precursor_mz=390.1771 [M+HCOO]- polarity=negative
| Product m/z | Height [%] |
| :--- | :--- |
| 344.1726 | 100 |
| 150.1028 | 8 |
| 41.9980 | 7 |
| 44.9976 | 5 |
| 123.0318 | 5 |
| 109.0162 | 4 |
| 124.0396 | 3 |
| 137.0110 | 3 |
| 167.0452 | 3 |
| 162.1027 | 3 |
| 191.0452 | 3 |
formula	C17H23N5O3
fragments	167.0452 C7H7N2O3-, 150.1028 C8H12N3-, 124.0396 C6H6NO2-, 41.9980 CNO-
rdbe	9
smiles	c1(OC)nc(OC)ccc1C(=O)N1CCC(c2n[nH]c(CC)n2)CC1
name	3-[4-(5-ETHYL-4H-1,2,4-TRIAZOL-3-YL)PIPERIDINE-1-CARBONYL]-2,6-DIMETHOXYPYRIDINE
instrument	Orbitrap ID-X
collision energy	stepped or merged NCE 15/20/60
